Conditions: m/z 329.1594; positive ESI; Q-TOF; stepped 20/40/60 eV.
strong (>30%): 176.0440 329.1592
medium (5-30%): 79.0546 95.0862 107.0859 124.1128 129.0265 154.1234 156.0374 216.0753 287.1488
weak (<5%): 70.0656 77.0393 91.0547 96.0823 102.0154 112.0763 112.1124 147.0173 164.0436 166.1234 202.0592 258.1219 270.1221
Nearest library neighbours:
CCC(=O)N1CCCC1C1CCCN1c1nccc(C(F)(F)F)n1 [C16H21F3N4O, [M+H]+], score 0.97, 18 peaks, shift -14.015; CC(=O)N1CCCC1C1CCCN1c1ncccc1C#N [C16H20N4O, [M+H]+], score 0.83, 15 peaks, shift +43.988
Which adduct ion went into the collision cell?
[M+H]+
MolecularFormula:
C15H19F3N4O
Annotate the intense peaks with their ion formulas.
176.0440 C6H5F3N3+; 154.1234 C9H16NO+; 124.1128 C8H14N+
What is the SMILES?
CC(=O)N1CCCC1C1CCCN1c1nccc(C(F)(F)F)n1
